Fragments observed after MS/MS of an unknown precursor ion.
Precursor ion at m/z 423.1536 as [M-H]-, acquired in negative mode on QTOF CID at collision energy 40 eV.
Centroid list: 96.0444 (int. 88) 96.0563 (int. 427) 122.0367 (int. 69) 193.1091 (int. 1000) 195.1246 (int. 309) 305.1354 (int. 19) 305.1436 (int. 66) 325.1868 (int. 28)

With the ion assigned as [M-H]-, the free molecule has mass 423.1536 + 1.0073 = 424.1609.
Of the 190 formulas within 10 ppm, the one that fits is C19H28N4O3S2 (+1.4 ppm, RDBE 8).
Observed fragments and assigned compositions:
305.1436 C15H21N4OS-, loss of C4H6O2S
122.0367 C5H4N3O-, loss of C14H23NO2S2
96.0563 C4H6N3-, loss of C15H21NO3S2
96.0444 C5H6NO-, loss of C14H21N3O2S2
Substructure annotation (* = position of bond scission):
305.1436 *n1nc(C)cc1NC(=O)CN(Cc1ccc(C)s1)C(C)C
122.0367 *C(=O)Nc1cc(C)nn1*
96.0563 *Nc1cc(C)nn1*
96.0444 *C(=O)CN(*)C(C)C
The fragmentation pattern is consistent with Cc1ccc(CN(CC(=O)Nc2cc(C)nn2C2CCS(=O)(=O)C2)C(C)C)s1, formula C19H28N4O3S2.
Note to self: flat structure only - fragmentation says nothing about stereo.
